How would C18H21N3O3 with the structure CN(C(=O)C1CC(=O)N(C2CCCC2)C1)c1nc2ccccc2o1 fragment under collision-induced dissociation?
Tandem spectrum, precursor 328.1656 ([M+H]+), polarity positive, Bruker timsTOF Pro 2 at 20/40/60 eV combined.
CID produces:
SMALL [up to 5%]:
112.040 180.102 193.134
MEDIUM [5 to 30%]:
84.045 98.097 134.048 203.082 231.077 260.104
LARGE [over 30%]:
149.072 328.166
